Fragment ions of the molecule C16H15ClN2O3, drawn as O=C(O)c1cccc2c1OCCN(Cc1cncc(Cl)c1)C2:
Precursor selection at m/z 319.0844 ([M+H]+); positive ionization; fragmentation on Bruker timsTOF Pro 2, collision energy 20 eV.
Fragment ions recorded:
mz	norm. int.	Annotation
126.0112	8	C6H5ClN+
128.0271	44	C6H7ClN+
133.0292	33	C8H5O2+
160.0765	19	C10H10NO+
169.0535	30	C8H10ClN2+
176.0718	2	C10H10NO2+
192.0664	83	C10H10NO3+
301.0751	100	C16H14ClN2O2+
319.0857	69	C16H16ClN2O3+
